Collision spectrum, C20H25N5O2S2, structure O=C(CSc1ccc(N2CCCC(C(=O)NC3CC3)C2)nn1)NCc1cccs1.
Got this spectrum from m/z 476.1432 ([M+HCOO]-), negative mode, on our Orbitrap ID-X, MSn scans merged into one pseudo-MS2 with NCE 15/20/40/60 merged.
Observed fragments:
INTENSE (>30%) at m/z 430.1337; 291.1287; 277.1129; 140.0290; 138.0924; 138.0132; 64.9701; 44.9977.
MODERATE (5-30%) at m/z 152.0289; 126.0133; 82.9961; 63.9622.
